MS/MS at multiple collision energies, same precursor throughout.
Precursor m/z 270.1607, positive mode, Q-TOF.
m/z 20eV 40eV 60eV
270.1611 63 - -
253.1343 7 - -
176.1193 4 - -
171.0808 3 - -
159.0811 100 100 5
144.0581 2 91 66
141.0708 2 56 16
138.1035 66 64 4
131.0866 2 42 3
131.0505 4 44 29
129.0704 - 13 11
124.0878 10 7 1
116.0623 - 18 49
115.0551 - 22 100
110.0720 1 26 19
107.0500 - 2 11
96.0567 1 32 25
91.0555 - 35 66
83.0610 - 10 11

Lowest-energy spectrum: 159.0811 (C11H11O+) on top. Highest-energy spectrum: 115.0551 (C9H7+) on top.
adduct: [M+H]+
formula: C16H19N3O
smiles: CCn1cc(NC(C)C2=Cc3ccccc3OC2)cn1
